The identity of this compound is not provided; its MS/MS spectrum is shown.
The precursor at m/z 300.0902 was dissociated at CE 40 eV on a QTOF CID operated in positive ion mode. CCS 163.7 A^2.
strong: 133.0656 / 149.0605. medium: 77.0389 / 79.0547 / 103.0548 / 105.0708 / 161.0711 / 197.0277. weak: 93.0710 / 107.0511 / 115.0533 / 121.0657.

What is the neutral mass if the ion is [M+H]+? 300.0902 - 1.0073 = 299.0829 Da.
Formula: C13H17NO5S, +0.6 ppm, RDBE 6 (one of 40 candidates at 10 ppm).
Annotated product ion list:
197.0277 C9H9O3S+, loss of C4H9NO2
133.0656 C9H9O+, loss of C4H9NO4S
121.0657 C8H9O+, loss of C5H9NO4S
105.0708 C8H9+, loss of C5H9NO5S
103.0548 C8H7+, loss of C5H11NO5S
79.0547 C6H7+, loss of C7H11NO5S
77.0389 C6H5+, loss of C7H13NO5S; phenyl
Confirmed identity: 2-(N-methyl-2-methyl-2,3-dihydro-1-benzofuran-5-sulfonamido)propanoic acid, C13H17NO5S, CC1Cc2cc(S(=O)(=O)N(C)C(C)C(=O)O)ccc2O1
